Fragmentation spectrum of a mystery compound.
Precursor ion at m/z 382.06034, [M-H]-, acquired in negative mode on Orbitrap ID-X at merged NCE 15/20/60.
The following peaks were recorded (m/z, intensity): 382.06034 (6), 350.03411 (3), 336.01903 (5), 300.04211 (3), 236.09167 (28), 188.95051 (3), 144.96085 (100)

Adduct [M-H]- -> M = 382.06034 + 1.0073 = 383.0676 Da
Searched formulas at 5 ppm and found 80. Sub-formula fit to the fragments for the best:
C10H16ClFN7O4P +0.6 ppm, 98%
C14H19F2NO5S2 +0.9 ppm, 90%
C12H20Cl2N5O3P -1.2 ppm, 98%
C11H20F3NO6S2 -2.1 ppm, 92%
C18H19Cl2NO4 -3.9 ppm, 98%
Parsimony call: C18H19Cl2NO4 (-3.9 ppm, RDBE 9) beats C12H20Cl2N5O3P, which covers the fragments equally but needs more heteroatom kinds.
Peak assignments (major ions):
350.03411 C17H14Cl2NO3-, loss of methanol (CH4O)
336.01903 C16H12Cl2NO3-, loss of ethanol (C2H6O)
300.04211 C16H11ClNO3-, loss of C2H7ClO
236.09167 C12H14NO4-, loss of C6H4Cl2
144.96085 C6H3Cl2-, loss of C12H15NO4
The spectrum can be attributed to felodipine, C18H19Cl2NO4, CCOC(=O)C1=C(C)NC(C)=C(C(=O)OC)C1c1cccc(Cl)c1Cl.
